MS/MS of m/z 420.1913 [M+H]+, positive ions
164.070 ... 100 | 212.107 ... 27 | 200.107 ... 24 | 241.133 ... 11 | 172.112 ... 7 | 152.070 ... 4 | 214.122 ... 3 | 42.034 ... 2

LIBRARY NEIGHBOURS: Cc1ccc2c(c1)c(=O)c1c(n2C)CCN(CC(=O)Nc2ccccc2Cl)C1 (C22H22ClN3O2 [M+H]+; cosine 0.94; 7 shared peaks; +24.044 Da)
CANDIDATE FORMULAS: C24H25N3O4 (-1.2 ppm), C18H34N3O2PS2 (+2.4 ppm), C24H28ClF2NO (+3.0 ppm), C17H36ClFNO3PS (+3.4 ppm); 62 CHNOPSFCl formulas within 5 ppm
FORMULA: C24H25N3O4
FRAGMENTS: 241.133 C15H17N2O+, 212.107 C14H14NO+, 200.107 C13H14NO+, 172.112 C12H14N+, 164.070 C9H10NO2+
GROUPS: amide; tertiary amine; benzene ring; pyridine
SMILES: [nH]1c2c(c(=O)c3cc(C)cc(C)c13)CN(CC(=O)Nc1ccc3c(c1)OCCO3)CC2
INSTRUMENT: Orbitrap ID-X
COLLISION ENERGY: NCE 60
